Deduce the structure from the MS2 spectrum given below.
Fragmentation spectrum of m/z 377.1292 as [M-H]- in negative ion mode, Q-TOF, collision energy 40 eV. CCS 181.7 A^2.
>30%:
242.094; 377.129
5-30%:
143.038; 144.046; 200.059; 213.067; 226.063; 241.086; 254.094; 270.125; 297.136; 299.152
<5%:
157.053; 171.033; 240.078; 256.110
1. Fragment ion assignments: 299.152 C16H19N4O2-, 297.136 C16H17N4O2-, 254.094 C14H12N3O2-, 242.094 C13H12N3O2-, 226.063 C12H8N3O2-, 213.067 C12H9N2O2-, 200.059 C11H8N2O2-, 144.046 C9H6NO-
2. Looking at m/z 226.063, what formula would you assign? C12H8N3O2-
3. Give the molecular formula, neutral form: C17H22N4O4S
4. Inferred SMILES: CS(=O)(=O)N1CCN(CCNC(=O)c2c[nH]c3ccccc3c2=O)CC1
